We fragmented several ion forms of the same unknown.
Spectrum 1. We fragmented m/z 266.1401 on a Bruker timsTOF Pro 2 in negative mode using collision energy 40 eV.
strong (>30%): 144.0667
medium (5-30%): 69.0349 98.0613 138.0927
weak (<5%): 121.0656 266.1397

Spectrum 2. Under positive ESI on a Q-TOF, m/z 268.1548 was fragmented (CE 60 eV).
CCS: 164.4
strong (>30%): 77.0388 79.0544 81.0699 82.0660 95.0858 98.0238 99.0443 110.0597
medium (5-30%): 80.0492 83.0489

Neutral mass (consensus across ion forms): 267.1474 from 266.1401 as [M-H]-, 267.1475 from 268.1548 as [M+H]+
Proposed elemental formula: C14H21NO4
Determine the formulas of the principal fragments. from the [M-H]- precursor, 144.0667 C6H10NO3-, 138.0927 C8H12NO-, 98.0613 C5H8NO-, 69.0349 C4H5O-
Which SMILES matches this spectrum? O=C(CC1=CCCCC1)N1CCC(O)(C(=O)O)CC1
